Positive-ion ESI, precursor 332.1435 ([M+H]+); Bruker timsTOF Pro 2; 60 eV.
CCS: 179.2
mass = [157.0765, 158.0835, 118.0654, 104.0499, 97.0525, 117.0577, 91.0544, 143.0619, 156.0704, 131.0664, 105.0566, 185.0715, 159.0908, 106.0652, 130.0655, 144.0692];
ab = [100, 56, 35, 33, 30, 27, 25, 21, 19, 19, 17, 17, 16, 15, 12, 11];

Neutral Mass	331.1354
Precursor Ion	C17H22N3O2S+
Fragments	158.0835 C10H10N2+, 157.0765 C10H9N2+, 143.0619 C9H7N2+, 118.0654 C8H8N+, 117.0577 C8H7N+, 104.0499 C7H6N+, 97.0525 C5H7NO+, 91.0544 C7H7+
Formula	C17H21N3O2S
Rdbe	9
Groups	amide, aniline nitrogen, thioether, benzene ring
Smiles	Cc1cc(CNc2cccc(C(=O)N3CCSCC3)c2C)no1
